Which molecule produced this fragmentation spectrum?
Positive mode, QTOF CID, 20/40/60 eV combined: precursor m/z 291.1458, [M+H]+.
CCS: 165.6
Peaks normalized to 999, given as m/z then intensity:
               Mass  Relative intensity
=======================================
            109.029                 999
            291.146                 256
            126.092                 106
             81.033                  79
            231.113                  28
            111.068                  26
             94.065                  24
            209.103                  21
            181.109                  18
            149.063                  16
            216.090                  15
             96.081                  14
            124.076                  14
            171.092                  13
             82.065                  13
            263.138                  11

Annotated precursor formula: C14H19N4O3+
Note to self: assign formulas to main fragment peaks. 126.092 C7H12NO+, 109.029 C6H5O2+, 81.033 C5H5O+
Formula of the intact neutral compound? C14H18N4O3
Functional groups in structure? amide; methoxy; pyrrolidine; furan
Which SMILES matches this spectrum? COC1CN(C(=O)c2coc(C)c2)CC1c1cn(C)nn1
